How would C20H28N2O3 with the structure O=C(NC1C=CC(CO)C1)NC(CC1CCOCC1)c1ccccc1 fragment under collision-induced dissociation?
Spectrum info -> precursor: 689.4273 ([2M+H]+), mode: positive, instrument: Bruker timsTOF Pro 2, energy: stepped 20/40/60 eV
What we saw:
{"peak_list": [[79.0545, 0.07, "C6H7+"], [91.0534, 0.05, "C7H7+"], [114.0923, 0.04, "C6H12NO+"], [129.0707, 0.10, "C10H9+"], [143.0867, 0.10, "C11H11+"], [145.1025, 0.07, "C11H13+"], [157.0982, 0.13, "C7H13N2O2+"], [161.0982, 0.02, "C11H13O+"], [171.1177, 0.16, "C13H15+"], [189.1281, 0.37, "C13H17O+"], [249.1606, 0.26, "C14H21N2O2+"], [345.2181, 1.00, "C20H29N2O3+"]]}
Ion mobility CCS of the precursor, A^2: 272.8
